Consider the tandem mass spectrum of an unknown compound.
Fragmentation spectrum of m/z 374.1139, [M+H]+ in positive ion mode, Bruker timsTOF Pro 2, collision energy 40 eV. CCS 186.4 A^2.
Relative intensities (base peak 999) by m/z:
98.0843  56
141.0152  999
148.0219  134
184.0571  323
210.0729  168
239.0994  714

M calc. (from [M+H]+): 374.1139 - 1.0073 = 373.1066 Da
118 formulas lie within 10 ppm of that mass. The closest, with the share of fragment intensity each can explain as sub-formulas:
C14H15N9O2S -0.9 ppm, 100%
C19H17F2N3OS +1.6 ppm, 100%
C11H13F2N9O4 +2.1 ppm, 100%
C13H19N5O6S +2.7 ppm, 100%
No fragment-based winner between C19H17F2N3OS and C14H15N9O2S; C19H17F2N3OS is assigned (+1.6 ppm, RDBE 12).
Product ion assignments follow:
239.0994 C12H13F2N2O+, loss of C7H5NS
210.0729 C11H10F2NO+, loss of C8H8N2S
184.0571 C9H8F2NO+, loss of C10H10N2S
148.0219 C8H6NS+, loss of C11H12F2N2O
141.0152 C7H3F2O+, loss of C12H15N3S
98.0843 C5H10N2+, loss of C14H8F2NOS
Substructures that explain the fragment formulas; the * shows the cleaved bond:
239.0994 *CN1CCN(C(=O)c2ccc(F)cc2F)CC1
210.0729 *CCN(CC*)C(=O)c1ccc(F)cc1F
148.0219 *Cc1nc2ccccc2s1
141.0152 *C(=O)c1ccc(F)cc1F
The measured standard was 2-{[4-(2,4-difluorobenzoyl)piperazin-1-yl]methyl}-1,3-benzothiazole (C19H17F2N3OS), SMILES O=C(c1ccc(F)cc1F)N1CCN(Cc2nc3ccccc3s2)CC1.
